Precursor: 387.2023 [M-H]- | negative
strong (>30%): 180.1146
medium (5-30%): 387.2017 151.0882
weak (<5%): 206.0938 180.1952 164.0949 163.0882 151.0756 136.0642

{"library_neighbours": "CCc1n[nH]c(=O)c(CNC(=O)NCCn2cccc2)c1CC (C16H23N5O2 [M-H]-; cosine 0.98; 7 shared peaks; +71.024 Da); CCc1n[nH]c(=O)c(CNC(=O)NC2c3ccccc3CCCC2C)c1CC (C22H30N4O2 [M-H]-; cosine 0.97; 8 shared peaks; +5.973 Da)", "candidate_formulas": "C17H32ClF3N2O2 (-2.2 ppm), C13H33N4O7P (+2.3 ppm), C18H27F3N4O2 (+2.5 ppm), C16H35F2N2O2PS (-7.5 ppm); 71 CHNOPSFCl formulas within 10 ppm", "formula": "C18H27F3N4O2", "fragments": "180.1146 C9H14N3O-; 164.0949 C9H12N2O-; 151.0882 C8H11N2O-", "smiles": "CCc1n[nH]c(=O)c(CNC(=O)NC(C2CCCCC2)C(F)(F)F)c1CC", "instrument": "Bruker timsTOF Pro 2", "collision_energy": "20/40/60 eV combined", "ccs": "186.2"}
